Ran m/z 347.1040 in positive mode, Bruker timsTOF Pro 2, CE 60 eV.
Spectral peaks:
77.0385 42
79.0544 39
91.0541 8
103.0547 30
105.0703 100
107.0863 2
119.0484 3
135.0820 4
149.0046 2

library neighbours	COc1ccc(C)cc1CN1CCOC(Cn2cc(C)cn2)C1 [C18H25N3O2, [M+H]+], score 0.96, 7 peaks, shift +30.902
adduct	[M+Na]+
formula	C15H20N2O4S
fragments	105.0703 C8H9+, 79.0544 C6H7+, 77.0385 C6H5+
smiles	COc1ccc(C)cc1CS(=O)(=O)Cc1nnc(C(C)C)o1
name	2-{[(2-methoxy-5-methylphenyl)methanesulfonyl]methyl}-5-(propan-2-yl)-1,3,4-oxadiazole
